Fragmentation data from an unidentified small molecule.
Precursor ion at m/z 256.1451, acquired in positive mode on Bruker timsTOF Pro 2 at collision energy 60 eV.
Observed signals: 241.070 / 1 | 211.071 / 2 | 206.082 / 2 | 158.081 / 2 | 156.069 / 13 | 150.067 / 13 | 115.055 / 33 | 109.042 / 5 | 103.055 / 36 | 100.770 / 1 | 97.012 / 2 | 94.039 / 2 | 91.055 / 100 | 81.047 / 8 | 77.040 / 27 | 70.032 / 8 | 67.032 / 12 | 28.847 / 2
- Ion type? [M+H]+
- Which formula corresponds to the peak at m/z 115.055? C9H7+
- Formula: C15H17N3O
- Detected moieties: methoxy, aniline nitrogen, benzene ring, pyrimidine
- Can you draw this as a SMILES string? COc1ccnc(NCC2(c3ccccc3)CC2)n1
